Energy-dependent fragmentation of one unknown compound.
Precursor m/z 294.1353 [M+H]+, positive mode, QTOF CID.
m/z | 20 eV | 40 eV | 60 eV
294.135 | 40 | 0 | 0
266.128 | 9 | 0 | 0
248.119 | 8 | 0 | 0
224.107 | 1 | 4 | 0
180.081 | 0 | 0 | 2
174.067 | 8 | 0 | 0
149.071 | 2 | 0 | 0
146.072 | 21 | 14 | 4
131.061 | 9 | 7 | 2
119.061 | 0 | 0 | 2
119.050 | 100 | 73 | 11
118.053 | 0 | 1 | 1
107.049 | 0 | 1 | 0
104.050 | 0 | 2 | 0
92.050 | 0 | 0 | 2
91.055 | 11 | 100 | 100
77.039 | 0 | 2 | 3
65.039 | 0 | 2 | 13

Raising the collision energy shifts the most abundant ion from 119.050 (C8H7O+) to 91.055 (C7H7+).
1. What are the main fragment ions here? 119.050 C8H7O+; 91.055 C7H7+
2. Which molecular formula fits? C16H15N5O
3. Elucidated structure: c1ccc(C)cc1C(=O)Nc1cccc(-n2cnnn2)c1C
